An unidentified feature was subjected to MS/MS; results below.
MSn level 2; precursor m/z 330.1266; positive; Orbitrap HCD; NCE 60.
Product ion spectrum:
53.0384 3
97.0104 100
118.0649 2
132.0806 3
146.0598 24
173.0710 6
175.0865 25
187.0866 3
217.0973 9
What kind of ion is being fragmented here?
[M+H]+
What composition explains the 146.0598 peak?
C9H8NO+
What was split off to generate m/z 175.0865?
C7H9NOS
So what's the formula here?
C17H19N3O2S
Sum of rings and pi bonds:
10
Annotation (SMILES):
CC(=O)N1CCc2ccc(NC(=O)NCc3cccs3)cc2C1
